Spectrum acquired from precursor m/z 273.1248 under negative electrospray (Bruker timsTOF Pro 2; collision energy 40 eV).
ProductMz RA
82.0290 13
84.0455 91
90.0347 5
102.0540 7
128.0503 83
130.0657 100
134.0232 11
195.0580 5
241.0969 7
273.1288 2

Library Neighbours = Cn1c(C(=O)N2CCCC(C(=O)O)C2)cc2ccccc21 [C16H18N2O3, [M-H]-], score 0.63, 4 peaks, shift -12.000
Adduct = [M-H]-
Formula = C15H18N2O3
Smiles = COC(=O)CCCNC(=O)Cc1c[nH]c2ccccc12
